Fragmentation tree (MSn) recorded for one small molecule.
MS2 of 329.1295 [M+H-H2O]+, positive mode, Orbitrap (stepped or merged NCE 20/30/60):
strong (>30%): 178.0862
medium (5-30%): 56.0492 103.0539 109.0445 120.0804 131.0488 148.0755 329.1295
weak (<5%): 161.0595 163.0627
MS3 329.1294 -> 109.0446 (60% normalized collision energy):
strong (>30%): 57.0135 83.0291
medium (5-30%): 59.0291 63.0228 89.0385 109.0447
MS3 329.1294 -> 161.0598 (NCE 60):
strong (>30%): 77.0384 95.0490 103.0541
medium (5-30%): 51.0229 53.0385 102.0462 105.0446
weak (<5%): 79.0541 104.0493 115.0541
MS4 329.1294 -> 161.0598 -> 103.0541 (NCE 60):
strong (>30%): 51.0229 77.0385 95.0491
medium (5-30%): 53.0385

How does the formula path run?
C18H18FN2O3+ -(C11H12N2O3)-> C7H6F+
C18H18FN2O3+ -(C8H9FN2O)-> C10H9O2+ -(C2H2O2)-> C8H7+
{"formula": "C18H19FN2O4", "smiles": "CC(O)(CNC(=O)NCc1ccc(F)cc1)c1ccc2c(c1)OCO2"}
